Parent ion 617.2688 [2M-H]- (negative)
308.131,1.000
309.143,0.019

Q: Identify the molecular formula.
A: C16H20FNO4
Q: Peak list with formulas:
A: 308.131 C16H19FNO4-
Q: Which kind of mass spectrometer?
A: Bruker timsTOF Pro 2
Q: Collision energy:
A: 20 eV
Q: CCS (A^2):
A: 243.6
